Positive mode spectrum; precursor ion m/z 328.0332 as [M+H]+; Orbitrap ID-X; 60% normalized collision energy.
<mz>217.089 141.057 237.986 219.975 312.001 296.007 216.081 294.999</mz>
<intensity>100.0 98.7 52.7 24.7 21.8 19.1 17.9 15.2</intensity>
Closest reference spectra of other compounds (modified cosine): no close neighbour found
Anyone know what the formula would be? C17H14BrNO
Which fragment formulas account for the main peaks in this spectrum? 237.986 C10H9BrNO+, 217.089 C16H11N+, 141.057 C10H7N+
Structure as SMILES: COc1nc2cc(Br)ccc2cc1Cc1ccccc1
